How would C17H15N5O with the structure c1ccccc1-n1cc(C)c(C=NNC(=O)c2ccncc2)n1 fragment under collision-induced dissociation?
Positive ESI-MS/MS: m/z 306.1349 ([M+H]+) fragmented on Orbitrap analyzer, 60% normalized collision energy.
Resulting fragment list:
masses = [80.0491, 121.0394, 79.0413, 104.0492, 105.0444, 123.0551, 78.0335, 95.0488]
heights = [999, 587, 321, 291, 262, 249, 186, 161]
label = ["C5H6N+", "C6H5N2O+", "C5H5N+", "", "C6H5N2+", "C6H7N2O+", "C5H4N+", ""]
